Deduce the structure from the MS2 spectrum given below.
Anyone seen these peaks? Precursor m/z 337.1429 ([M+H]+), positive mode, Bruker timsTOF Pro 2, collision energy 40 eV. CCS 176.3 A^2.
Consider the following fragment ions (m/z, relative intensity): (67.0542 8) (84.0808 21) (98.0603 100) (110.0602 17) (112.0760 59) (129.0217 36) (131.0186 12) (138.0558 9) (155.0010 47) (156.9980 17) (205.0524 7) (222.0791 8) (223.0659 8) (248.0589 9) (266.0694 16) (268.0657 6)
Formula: C16H21ClN4O2
Smiles: O=C(Nc1cc(Cl)ccn1)C1CCN(C(=O)N2CCCC2)CC1
Name: N-(4-chloropyridin-2-yl)-1-(pyrrolidine-1-carbonyl)piperidine-4-carboxamide
